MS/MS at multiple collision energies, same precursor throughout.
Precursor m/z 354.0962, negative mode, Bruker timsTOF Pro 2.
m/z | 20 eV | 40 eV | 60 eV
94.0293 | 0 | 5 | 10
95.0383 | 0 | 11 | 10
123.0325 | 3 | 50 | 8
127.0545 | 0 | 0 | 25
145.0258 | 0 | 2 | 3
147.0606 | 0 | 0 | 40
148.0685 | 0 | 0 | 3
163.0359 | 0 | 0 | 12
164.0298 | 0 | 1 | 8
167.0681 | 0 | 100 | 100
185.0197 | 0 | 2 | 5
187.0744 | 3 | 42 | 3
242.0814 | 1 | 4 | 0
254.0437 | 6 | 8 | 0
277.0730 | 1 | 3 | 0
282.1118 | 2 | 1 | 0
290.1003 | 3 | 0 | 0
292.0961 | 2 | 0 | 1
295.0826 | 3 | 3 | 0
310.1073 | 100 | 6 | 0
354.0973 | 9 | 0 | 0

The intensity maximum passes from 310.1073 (C16H15F3NO2-) at low energy to 167.0681 (C10H9F2-) at high energy.
adduct	[M-H]-
fragments	310.1073 C16H15F3NO2-, 187.0744 C10H10F3-, 167.0681 C10H9F2-, 163.0359 C10H5F2-, 147.0606 C10H8F-, 127.0545 C10H7-, 123.0325 C6H5NO2-
formula	C17H16F3NO4
smiles	CC(C)(CNC(=O)c1cc(C(=O)O)co1)c1ccc(C(F)(F)F)cc1
